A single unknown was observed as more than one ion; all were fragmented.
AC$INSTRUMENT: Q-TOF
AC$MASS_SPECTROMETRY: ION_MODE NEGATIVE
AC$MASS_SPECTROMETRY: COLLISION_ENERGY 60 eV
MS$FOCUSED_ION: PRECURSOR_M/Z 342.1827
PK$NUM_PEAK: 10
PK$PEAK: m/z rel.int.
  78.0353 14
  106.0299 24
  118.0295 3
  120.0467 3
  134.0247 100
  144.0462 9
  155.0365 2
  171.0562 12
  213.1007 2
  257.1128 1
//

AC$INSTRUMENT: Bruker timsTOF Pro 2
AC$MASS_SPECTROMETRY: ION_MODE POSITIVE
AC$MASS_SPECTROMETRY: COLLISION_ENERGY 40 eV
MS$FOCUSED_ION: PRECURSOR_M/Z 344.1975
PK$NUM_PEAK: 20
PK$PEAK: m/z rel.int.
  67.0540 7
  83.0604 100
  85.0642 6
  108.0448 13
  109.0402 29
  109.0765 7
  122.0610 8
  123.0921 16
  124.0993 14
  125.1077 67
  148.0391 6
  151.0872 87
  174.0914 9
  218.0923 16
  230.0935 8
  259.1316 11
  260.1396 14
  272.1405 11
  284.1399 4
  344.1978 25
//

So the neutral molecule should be 343.1900 from 342.1827 as [M-H]-; 343.1902 from 344.1975 as [M+H]+.
Formula	C19H25N3O3
Fragments	from the [M+H]+ precursor, 151.0872 C8H11N2O+, 125.1077 C7H13N2+, 123.0921 C7H11N2+, 109.0402 C5H5N2O+, 83.0604 C4H7N2+
Smiles	CC(C)c1cc(C(=O)Nc2ccc(OCC3CCOC3)cc2)n(C)n1
